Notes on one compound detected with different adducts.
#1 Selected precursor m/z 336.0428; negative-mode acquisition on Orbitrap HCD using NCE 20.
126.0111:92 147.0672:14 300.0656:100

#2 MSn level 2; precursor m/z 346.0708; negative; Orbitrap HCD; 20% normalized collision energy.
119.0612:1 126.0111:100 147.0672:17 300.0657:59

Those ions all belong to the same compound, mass 301.0734 from 336.0428 as [M+Cl]-; 301.0726 from 346.0708 as [M+HCOO]-.
Write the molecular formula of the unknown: C14H12ClN5O. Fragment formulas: from the [M+HCOO]- precursor, 300.0657 C14H11ClN5O-; 147.0672 C7H7N4-; 126.0111 C6H5ClN-. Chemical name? N-(4-chlorophenyl)-N'-(1-methyl-1H-1,2,3-benzotriazol-5-yl)urea. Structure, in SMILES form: Cn1nnc2cc(NC(=O)Nc3ccc(Cl)cc3)ccc21.
